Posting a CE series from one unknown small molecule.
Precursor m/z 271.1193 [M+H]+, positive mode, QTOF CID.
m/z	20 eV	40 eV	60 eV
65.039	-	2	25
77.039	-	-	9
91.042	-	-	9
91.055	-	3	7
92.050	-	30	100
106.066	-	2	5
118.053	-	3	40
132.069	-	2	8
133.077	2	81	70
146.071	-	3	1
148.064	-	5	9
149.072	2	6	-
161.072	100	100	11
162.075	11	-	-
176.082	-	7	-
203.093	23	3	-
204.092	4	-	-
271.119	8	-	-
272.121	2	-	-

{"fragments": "203.093 C10H11N4O+; 161.072 C9H9N2O+; 133.077 C8H9N2+; 118.053 C7H6N2+", "formula": "C14H14N4O2", "smiles": "Cn1c(=O)n(Cc2noc(C3CC3)n2)c2ccccc21"}
